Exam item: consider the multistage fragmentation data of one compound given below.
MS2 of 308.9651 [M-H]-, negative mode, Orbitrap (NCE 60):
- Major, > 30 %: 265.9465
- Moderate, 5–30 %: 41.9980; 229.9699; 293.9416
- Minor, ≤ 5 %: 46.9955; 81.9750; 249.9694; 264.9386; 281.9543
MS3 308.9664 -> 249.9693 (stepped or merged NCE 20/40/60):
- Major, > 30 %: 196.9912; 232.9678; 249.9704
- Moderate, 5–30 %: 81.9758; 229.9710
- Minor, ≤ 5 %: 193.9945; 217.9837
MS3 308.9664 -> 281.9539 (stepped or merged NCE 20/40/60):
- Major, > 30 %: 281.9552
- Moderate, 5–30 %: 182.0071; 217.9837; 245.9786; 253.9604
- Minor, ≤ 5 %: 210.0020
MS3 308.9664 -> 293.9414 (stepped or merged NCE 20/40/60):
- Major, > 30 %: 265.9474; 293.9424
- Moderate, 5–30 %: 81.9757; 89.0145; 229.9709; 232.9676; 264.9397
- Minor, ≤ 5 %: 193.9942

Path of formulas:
C13H7Cl2N2OS- -(CHN)-> C12H6Cl2NOS-
C13H7Cl2N2OS- -(CH3)-> C12H4Cl2N2OS-
Formula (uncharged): C13H8Cl2N2OS. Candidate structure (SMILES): CSc1cc(-c2ccc(Cl)cc2Cl)[nH]c(=O)c1C#N.
